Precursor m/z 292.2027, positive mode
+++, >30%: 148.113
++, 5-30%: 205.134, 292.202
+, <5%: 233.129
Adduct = [M+H]+
Formula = C16H25N3O2
Precursor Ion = C16H26N3O2+
Fragments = 233.129 C13H17N2O2+; 205.134 C12H17N2O+; 148.113 C10H14N+
Smiles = CCN(C)C(C(=O)NCCC(=O)N(C)C)c1ccccc1
Name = 3-{2-[ethyl(methyl)amino]-2-phenylacetamido}-N,N-dimethylpropanamide
Instrument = Bruker timsTOF Pro 2
Collision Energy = 20 eV
Ccs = 170.7
